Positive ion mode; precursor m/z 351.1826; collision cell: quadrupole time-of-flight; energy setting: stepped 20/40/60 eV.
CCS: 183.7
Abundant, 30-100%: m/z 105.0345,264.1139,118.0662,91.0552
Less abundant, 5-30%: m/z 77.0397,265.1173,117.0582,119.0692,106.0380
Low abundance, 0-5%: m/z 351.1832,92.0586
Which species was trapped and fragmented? [M+H]+. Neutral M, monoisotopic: 350.1743. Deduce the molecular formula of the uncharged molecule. C20H22N4O2. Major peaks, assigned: 264.1139 C16H14N3O+; 118.0662 C8H8N+; 91.0552 C7H7+. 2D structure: c1ccc(-c2nc(CNc3ccccc3CN3CCOCC3)no2)cc1.
